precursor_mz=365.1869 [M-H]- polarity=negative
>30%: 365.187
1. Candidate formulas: C20H28F2N2S (+0.1 ppm), C22H26N2O3 (-0.5 ppm), C17H26F4N2O2 (+3.1 ppm), C16H32Cl2N4O (-3.1 ppm); 24 CHNOPSFCl formulas within 5 ppm
2. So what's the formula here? C22H26N2O3
3. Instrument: Orbitrap ID-X
4. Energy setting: 20% (normalized)
